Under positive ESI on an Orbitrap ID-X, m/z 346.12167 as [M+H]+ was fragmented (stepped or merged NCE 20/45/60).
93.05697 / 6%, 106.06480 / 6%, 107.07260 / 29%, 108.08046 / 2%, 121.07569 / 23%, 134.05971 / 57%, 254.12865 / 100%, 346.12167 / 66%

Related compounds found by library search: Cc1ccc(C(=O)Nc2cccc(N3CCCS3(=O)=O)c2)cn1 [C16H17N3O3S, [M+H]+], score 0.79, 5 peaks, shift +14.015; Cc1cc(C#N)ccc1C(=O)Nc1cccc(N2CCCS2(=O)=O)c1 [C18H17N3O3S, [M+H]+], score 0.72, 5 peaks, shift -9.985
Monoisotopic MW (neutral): 345.1147
Molecular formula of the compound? C17H19N3O3S
Functional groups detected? amide, aniline nitrogen, sulfonamide, benzene ring, pyridine
Any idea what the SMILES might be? S1(=O)(=O)CCCN1c1cccc(NC(=O)Cc2ccc(C)nc2)c1
